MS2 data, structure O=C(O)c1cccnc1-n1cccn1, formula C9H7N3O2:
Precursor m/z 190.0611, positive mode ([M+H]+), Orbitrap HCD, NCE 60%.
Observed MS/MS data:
63.0228 -- 21
89.0384 -- 35
90.0337 -- 56
96.0443 -- 23
108.0443 -- 16
117.0446 -- 100
135.0552 -- 34
172.0506 -- 29
